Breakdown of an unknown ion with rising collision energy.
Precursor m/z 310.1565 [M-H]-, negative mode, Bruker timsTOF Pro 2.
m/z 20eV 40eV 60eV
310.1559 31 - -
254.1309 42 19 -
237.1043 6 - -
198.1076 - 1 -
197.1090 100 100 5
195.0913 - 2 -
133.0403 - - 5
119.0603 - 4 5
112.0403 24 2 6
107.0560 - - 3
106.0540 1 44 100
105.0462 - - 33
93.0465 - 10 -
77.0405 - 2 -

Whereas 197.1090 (C13H13N2-) is the most intense fragment under gentle conditions, 106.0540 (C6H6N2-) prevails under harsh ones.
Interpreted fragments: 254.1309 C15H16N3O-; 197.1090 C13H13N2-; 112.0403 C5H6NO2-; 106.0540 C6H6N2-; 105.0462 C6H5N2-
Which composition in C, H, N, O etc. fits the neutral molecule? C18H21N3O2
Proposed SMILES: C(NC(=O)CC)C(=O)Nc1cc(CCc2ccccc2)ccn1
